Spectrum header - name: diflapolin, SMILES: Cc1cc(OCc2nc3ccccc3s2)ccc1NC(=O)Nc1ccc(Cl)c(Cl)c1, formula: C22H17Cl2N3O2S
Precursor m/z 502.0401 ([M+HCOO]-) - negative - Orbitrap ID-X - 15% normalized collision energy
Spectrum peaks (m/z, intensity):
134.0072 ... 7; 159.9725 ... 100; 295.0535 ... 49; 307.0037 ... 2; 308.0115 ... 8; 456.0327 ... 65
